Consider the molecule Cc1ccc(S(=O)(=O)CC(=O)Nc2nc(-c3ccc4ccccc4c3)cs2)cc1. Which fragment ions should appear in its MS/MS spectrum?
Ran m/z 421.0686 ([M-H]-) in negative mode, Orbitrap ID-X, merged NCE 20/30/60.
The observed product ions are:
63.962 [35] "O2S-" | 78.985 [33] "CH3O2S-" | 169.032 [100] "C8H9O2S-" | 195.011 [11] "C9H7O3S-" | 225.048 [7] "C13H9N2S-" | 251.027 [3] "C14H7N2OS-" | 421.068 [19] "C22H17N2O3S2-"
